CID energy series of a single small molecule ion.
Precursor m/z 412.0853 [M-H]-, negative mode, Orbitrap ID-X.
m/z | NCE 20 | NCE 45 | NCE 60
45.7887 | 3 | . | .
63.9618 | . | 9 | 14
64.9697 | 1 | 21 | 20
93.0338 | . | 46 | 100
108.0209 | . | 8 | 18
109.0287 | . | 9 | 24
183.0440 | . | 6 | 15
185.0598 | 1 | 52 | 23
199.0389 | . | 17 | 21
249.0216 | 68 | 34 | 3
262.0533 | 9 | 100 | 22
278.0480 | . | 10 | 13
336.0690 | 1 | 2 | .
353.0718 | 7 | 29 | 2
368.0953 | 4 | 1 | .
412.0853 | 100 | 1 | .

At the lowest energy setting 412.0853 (C21H18NO6S-) is the base peak; at the highest, 93.0338 (C6H5O-) is.
fragments: 353.0718 C19H15NO4S-, 278.0480 C13H12NO4S-, 262.0533 C13H12NO3S-, 249.0216 C12H9O4S-, 185.0598 C12H9O2-, 183.0440 C12H7O2-, 109.0287 C6H5O2-, 108.0209 C6H4O2-
formula: C21H19NO6S
smiles: COc1ccccc1Oc1ccc(S(=O)(=O)NCc2ccc(C(=O)O)cc2)cc1
